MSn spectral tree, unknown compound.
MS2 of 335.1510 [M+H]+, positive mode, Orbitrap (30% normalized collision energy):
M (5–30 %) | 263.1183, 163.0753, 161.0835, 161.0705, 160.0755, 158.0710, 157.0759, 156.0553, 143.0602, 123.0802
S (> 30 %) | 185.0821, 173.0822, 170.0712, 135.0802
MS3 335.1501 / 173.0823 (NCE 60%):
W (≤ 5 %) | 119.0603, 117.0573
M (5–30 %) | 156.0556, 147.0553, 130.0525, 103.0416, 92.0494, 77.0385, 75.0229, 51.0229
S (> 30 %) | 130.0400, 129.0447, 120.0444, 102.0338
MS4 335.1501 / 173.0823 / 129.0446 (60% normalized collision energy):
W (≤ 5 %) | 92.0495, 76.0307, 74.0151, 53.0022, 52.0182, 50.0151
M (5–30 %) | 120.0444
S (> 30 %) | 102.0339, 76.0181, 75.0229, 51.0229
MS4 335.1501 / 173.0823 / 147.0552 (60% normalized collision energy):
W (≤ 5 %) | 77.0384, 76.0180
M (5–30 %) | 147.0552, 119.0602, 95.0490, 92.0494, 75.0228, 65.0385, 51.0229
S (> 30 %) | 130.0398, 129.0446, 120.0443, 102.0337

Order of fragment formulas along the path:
C19H19N4O2+, minus C10H10O2 gives C9H9N4+, minus CH4N2 gives C8H5N2+
{"formula": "C19H18N4O2", "smiles": "Cc1cc(C)cc(OCC(=O)NN=Cc2cnc3ccccc3n2)c1"}
